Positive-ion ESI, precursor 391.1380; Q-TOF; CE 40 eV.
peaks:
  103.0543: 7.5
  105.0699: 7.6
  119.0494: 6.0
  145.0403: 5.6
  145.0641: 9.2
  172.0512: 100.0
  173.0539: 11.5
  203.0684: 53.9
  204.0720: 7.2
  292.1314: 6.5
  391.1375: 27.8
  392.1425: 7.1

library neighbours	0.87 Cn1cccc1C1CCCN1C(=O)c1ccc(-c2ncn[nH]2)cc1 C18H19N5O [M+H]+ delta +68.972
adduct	[M+H]+
candidate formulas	C19H17F3N4O2 (+0.9 ppm), C11H24FN4O8P (-2.2 ppm), C12H24ClFN4O7 (-2.6 ppm), C17H22N6OS2 (+2.7 ppm), C11H18F4N6O5 (+8.3 ppm); 141 CHNOPSFCl formulas within 10 ppm
formula	C19H17F3N4O2
smiles	O=C(NCc1ccc(COCC(F)(F)F)cc1)c1ccc(-n2cncn2)cc1
